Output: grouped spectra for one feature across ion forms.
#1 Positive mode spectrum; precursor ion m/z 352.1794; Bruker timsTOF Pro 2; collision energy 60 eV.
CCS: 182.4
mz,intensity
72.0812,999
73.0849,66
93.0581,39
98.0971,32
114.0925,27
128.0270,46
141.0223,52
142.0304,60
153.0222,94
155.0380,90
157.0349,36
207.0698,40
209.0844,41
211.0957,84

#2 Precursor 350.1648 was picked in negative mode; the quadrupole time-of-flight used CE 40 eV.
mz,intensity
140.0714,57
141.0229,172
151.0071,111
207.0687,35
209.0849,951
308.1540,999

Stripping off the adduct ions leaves 351.1721 from 352.1794 as [M+H]+; 351.1721 from 350.1648 as [M-H]-.
Determine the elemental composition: C18H26ClN3O2
Top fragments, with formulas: from the [M+H]+ precursor, 155.0380 C7H8ClN2+, 153.0222 C7H6ClN2+, 141.0223 C6H6ClN2+, 128.0270 C6H7ClN+, 72.0812 C4H10N+
Predicted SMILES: CC(=O)NC(C(=O)Nc1cc(Cl)ccc1N1CCCCC1)C(C)C
